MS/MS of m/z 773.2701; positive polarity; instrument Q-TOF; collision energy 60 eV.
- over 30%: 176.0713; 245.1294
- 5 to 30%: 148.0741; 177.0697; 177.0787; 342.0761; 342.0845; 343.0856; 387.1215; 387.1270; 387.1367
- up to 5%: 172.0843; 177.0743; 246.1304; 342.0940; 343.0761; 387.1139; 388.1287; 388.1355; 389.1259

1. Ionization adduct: [2M+H]+
2. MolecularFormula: C20H22N2O4S
3. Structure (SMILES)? C1C(NC(=O)c2cccc(C(=O)N(C)C)c2)CC1S(=O)(=O)c1ccccc1
